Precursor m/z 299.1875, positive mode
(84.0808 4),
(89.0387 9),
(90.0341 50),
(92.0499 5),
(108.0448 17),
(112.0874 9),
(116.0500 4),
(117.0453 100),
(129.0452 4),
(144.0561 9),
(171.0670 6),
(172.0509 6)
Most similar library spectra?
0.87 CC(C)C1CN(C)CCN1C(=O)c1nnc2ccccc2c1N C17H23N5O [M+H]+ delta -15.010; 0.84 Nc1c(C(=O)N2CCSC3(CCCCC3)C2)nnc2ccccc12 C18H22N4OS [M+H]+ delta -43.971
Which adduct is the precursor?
[M+H]+
Formula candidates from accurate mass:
C17H22N4O (+2.9 ppm), C13H27FO6 (+3.5 ppm), C11H24F2N4O3 (-4.8 ppm), C13H28ClFN2O2 (-7.1 ppm), C14H28F2O2S (+8.1 ppm); 16 CHNOPSFCl formulas within 10 ppm
Give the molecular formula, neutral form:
C17H22N4O
Identity:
3-(2-ethylazepane-1-carbonyl)cinnolin-4-amine
Deduced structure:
CCC1CCCCCN1C(=O)c1nnc2ccccc2c1N
Instrument:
Bruker timsTOF Pro 2
Energy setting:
60 eV
Collision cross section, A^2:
172.2
